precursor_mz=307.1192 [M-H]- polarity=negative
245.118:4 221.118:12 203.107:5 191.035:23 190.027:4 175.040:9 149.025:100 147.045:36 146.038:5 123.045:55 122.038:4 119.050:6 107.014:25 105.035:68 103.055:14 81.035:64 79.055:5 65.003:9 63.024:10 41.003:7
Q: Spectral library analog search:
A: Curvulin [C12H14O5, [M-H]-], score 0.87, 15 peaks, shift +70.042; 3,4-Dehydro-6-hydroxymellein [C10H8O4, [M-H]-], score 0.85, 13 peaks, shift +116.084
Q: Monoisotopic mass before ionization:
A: 308.1260
Q: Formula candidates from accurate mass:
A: C16H20O6 (+1.6 ppm), C11H21ClN4O4 (+4.4 ppm), C10H16N10S (-5.0 ppm); 20 CHNOPSFCl formulas within 5 ppm
Q: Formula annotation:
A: C16H20O6
Q: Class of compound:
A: Macrolides and analogues
Q: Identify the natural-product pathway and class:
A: Polyketides > Macrolides > Zearalenones
Q: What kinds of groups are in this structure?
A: lactone; ketone; phenol; alcohol; benzene ring
Q: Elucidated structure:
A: CC1CCCC(O)CC(=O)Cc2cc(O)cc(O)c2C(=O)O1
Q: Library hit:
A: (3S,7S)-7-hydroxyresorcylide
Q: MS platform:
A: Orbitrap ID-X
Q: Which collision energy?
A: 60% (normalized)
